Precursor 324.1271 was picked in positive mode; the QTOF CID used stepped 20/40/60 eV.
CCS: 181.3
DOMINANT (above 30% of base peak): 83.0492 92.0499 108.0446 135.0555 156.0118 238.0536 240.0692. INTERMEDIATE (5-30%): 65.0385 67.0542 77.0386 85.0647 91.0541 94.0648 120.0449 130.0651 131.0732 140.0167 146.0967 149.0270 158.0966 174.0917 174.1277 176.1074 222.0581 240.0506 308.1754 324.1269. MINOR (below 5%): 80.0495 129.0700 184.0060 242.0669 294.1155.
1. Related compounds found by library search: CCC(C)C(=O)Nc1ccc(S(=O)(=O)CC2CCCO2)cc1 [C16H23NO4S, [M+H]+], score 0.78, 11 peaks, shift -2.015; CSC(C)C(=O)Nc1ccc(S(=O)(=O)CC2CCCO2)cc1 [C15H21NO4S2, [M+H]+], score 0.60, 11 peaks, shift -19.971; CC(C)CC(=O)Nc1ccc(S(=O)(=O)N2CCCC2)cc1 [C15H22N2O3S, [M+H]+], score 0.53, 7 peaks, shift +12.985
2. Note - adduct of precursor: [M+H]+
3. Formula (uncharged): C16H21NO4S
4. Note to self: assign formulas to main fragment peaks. 240.0692 C11H14NO3S+; 238.0536 C11H12NO3S+; 176.1074 C11H14NO+; 174.0917 C11H12NO+; 156.0118 C6H6NO2S+; 140.0167 C6H6NOS+; 92.0499 C6H6N+; 83.0492 C5H7O+
5. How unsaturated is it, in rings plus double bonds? 7
6. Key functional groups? amide, sulfone, benzene ring
7. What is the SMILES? CC1CC1C(=O)Nc1ccc(S(=O)(=O)CC2CCCO2)cc1
